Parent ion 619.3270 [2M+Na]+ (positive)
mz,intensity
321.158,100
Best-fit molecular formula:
C18H22N2O2
Assign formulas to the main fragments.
321.158 C18H22N2NaO2+
Which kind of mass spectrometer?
Bruker timsTOF Pro 2
Which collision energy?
20 eV
Collision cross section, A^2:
249.1
